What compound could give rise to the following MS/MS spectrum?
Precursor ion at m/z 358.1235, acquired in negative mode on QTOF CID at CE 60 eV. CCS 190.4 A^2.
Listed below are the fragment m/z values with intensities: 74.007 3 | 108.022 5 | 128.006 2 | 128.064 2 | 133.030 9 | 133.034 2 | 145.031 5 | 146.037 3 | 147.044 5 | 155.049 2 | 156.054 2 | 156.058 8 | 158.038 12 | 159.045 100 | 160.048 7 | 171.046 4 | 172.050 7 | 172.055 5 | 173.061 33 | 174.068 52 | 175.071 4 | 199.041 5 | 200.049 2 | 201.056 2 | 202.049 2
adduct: [M-H]-
formula: C18H21N3O3S
smiles: COc1ccc2c(c1)C1(CCO2)CC1C(=O)NC(C)c1nnc(C)s1
